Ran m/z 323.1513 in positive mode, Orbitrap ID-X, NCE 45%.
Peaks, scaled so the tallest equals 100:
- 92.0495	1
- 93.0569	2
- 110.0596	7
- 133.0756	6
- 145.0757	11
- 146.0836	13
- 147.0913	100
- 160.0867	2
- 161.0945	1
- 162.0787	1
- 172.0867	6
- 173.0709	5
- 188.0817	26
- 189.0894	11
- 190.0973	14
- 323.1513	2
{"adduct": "[M+H]+", "formula": "C18H18N4O2", "smiles": "COc1ccccc1C=NNC(=O)c1c(C)nc2ccc(C)cn12"}
